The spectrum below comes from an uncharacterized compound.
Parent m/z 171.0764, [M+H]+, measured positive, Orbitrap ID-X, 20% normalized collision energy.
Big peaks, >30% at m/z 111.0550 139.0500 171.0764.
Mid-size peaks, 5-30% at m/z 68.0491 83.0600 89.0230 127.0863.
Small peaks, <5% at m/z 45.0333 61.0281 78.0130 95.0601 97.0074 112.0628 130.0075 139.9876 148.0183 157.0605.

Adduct [M+H]+ -> M = 171.0764 - 1.0073 = 170.0691 Da
At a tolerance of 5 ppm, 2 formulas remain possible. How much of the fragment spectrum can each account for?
C7H10N2O3 -0.1 ppm, 95%
C5H12F2N2S +1.2 ppm, 2%
m/z 139.0500 fits C7H10N2O3 (as C6H7N2O2+) and rules out C5H12F2N2S.
best_formula=C7H10N2O3 ppm_error=-0.1 rdbe=4
MS2 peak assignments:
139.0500 C6H7N2O2+, loss of methanol (CH4O)
127.0863 C6H11N2O+, loss of carbon dioxide (CO2)
111.0550 C5H7N2O+, loss of C2H4O2
89.0230 C3H5O3+, loss of C4H6N2
83.0600 C4H7N2+, loss of C3H4O3
Each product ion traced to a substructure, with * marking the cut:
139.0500 *C(C(=O)O)c1cnn(C)c1
127.0863 *C(OC)c1cnn(C)c1
89.0230 *C(OC)C(=O)O
83.0600 *c1cnn(C)c1
Solution: 2-methoxy-2-(1-methyl-1H-pyrazol-4-yl)acetic acid (C7H10N2O3), SMILES COC(C(=O)O)c1cnn(C)c1.
